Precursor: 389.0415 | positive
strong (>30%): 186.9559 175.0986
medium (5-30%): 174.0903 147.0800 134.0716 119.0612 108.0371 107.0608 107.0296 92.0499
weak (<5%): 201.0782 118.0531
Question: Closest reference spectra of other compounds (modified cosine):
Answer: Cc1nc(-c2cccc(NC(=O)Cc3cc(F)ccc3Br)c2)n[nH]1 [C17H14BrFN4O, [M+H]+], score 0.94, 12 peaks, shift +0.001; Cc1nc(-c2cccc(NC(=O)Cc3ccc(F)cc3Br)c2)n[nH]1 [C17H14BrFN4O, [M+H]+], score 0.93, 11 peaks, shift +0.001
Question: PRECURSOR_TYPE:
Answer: [M+H]+
Question: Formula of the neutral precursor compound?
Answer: C17H14BrFN4O
Question: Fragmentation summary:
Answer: 201.0782 C10H9N4O+; 186.9559 C7H5BrF+; 108.0371 C7H5F+; 107.0296 C7H4F+; 92.0499 C6H6N+
Question: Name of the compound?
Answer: 2-(4-bromo-3-fluorophenyl)-N-[3-(5-methyl-1H-1,2,4-triazol-3-yl)phenyl]acetamide
Question: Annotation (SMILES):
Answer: Cc1nc(-c2cccc(NC(=O)Cc3ccc(Br)c(F)c3)c2)n[nH]1
Question: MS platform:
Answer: Bruker timsTOF Pro 2
Question: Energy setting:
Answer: 60 eV
Question: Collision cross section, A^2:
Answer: 192.9
